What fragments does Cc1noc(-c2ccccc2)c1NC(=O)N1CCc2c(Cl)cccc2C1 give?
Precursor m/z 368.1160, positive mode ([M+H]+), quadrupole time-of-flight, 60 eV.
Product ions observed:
77.040[3%] "C6H5+";
89.039[3%] "C7H5+";
103.055[7%] "C8H7+";
113.039[3%] "C9H5+";
114.047[4%] "C9H6+";
115.055[83%] "C9H7+";
116.063[100%] "C9H8+";
130.066[16%] "C9H8N+";
132.058[9%];
139.032[4%] "C8H8Cl+";
140.050[32%] "C10H6N+";
141.058[46%] "C10H7N+";
149.016[11%] "C9H6Cl+";
150.013[5%] "C8H5ClN+";
151.031[25%] "C9H8Cl+";
158.061[8%] "C10H8NO+";
159.069[41%];
176.027[80%] "C10H7ClN+";
179.014[4%];
194.038[6%] "C10H9ClNO+"
